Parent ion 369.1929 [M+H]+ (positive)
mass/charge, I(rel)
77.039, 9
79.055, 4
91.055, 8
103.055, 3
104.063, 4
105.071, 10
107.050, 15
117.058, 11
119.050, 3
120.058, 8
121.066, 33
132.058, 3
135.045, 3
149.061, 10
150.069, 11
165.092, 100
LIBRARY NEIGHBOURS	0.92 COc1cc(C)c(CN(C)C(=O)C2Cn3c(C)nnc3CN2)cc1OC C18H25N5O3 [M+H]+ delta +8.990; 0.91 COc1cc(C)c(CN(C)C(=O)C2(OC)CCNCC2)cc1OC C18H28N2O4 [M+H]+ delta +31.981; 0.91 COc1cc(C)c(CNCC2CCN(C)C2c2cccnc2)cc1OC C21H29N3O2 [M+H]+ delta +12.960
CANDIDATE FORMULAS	C20H24N4O3 (+2.1 ppm), C20H29FO3S (+9.5 ppm), C17H26ClFN6 (-9.6 ppm); 59 CHNOPSFCl formulas within 10 ppm
FORMULA	C20H24N4O3
DIAGNOSTIC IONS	121.066 = methoxybenzyl; 107.050 = hydroxybenzyl; 91.055 = benzyl/tropylium; 77.039 = phenyl
NAME	5-({[(4,5-dimethoxy-2-methylphenyl)methyl](methyl)amino}methyl)-1-phenyl-1H-1,2,3-triazol-4-ol
SMILES	COc1cc(C)c(CN(C)Cc2c(O)nnn2-c2ccccc2)cc1OC
INSTRUMENT	Bruker timsTOF Pro 2
COLLISION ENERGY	60 eV
CCS	185.7
